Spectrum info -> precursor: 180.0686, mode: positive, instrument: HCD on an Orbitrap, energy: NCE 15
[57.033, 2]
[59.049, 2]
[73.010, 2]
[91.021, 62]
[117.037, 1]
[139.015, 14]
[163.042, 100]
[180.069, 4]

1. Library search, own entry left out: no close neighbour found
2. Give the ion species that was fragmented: [M+H]+
3. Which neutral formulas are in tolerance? C6H13NO3S (-1.6 ppm), C4H7F2N5O (-3.0 ppm), C7H6FN5 (+3.4 ppm)
4. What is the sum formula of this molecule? C6H13NO3S
5. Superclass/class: Carboxylic acids and derivatives / Amino acids, peptides, and analogues
6. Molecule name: Fudosteine
7. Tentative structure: NC(CSCCCO)C(=O)O
